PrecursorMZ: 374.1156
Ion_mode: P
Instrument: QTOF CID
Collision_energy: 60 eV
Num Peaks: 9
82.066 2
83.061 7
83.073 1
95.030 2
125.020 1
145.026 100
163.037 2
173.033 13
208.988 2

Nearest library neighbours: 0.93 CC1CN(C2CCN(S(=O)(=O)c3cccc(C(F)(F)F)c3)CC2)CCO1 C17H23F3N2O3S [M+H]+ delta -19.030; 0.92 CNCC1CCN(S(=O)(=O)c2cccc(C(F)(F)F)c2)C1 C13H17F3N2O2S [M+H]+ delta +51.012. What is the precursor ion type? [M+H]+. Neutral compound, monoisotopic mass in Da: 373.1072. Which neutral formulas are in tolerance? C10H18ClF2N7O4 (+1.7 ppm), C16H18F3N3O2S (+3.1 ppm), C13H22F3N3O2S2 (-6.0 ppm); 114 CHNOPSFCl formulas within 10 ppm. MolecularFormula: C16H18F3N3O2S. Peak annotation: 145.026 C7H4F3+; 83.061 C4H7N2+. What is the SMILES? O=S(=O)(c1ccc(C(F)(F)F)cc1)N1CCC(n2cncc2C)CC1.
